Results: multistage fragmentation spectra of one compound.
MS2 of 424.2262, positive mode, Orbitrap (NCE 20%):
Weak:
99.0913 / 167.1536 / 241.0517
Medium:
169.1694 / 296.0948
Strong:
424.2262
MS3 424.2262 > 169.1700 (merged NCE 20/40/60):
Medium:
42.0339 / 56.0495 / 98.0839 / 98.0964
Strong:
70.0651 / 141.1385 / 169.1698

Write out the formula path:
C24H31ClN5+ -(C14H10ClN3)-> C10H21N2+
Adduct	[M+H]+
Formula	C24H30ClN5
Smiles	CCCN1CCN(CCCNc2nc(-c3ccc(Cl)cc3)nc3ccccc23)CC1
